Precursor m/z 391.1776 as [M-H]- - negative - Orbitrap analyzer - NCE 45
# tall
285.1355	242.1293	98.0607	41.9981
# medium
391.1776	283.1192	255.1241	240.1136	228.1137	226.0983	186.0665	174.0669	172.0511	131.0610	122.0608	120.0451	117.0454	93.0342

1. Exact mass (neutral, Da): 392.1848
2. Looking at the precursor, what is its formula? C22H23N4O3-
3. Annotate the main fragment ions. 285.1355 C15H17N4O2-, 186.0665 C10H8N3O-, 174.0669 C9H8N3O-, 98.0607 C5H8NO-, 41.9981 CNO-
4. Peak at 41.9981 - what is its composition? CNO-
5. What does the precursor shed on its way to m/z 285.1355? C7H6O
6. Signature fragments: 41.9981 = cyanate
7. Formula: C22H24N4O3
8. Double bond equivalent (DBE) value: 13
9. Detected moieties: amide; methoxy; benzene ring; piperidine; pyrazole
10. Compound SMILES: COc1ccccc1CNC(=O)C1CCCN(C(=O)c2ccc3[nH]ncc3c2)C1
